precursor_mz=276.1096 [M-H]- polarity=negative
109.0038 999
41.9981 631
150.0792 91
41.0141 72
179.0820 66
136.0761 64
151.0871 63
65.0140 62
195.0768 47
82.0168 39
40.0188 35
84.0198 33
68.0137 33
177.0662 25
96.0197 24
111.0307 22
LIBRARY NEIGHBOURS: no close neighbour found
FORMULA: C12H15N5O3
PRECURSOR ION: C12H14N5O3-
DIAGNOSTIC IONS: 41.9981 = cyanate
RDBE: 8
GROUPS: amide
SMILES: O=C(NCc1nc(=O)[nH][nH]1)c1coc(C2CCCC2)n1
NAME: 2-cyclopentyl-N-[(5-oxo-4,5-dihydro-1H-1,2,4-triazol-3-yl)methyl]-1,3-oxazole-4-carboxamide
INSTRUMENT: Orbitrap ID-X
COLLISION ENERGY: NCE 60%
